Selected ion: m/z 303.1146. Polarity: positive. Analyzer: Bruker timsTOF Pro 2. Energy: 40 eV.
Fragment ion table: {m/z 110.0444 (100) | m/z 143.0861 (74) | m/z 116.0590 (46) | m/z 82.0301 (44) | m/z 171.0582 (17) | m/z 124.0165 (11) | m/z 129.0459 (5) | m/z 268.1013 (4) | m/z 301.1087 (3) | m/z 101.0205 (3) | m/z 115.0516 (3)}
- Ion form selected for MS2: [M+Na]+
- What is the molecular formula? C14H20N2O2S
- SMILES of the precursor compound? CCNC(=O)NC(=O)C(C)SCc1ccccc1C
